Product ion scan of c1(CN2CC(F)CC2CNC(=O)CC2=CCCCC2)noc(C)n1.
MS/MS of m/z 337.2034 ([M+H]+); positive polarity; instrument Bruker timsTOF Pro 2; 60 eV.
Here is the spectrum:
|Peak m/z|height|Annotation|
|---|---|---|
|67.054|21|C5H7+|
|77.038|14|C6H5+|
|80.050|9|C5H6N+|
|82.065|29|C5H8N+|
|91.054|100|C7H7+|
|94.065|54|C6H8N+|
|95.086|57|C7H11+|
|102.072|29|C5H9FN+|
|107.049|11|C7H7O+|
|111.092|10|C6H11N2+|
|114.072|38|C6H9FN+|
|135.044|29||
Ion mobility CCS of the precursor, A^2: 182.3
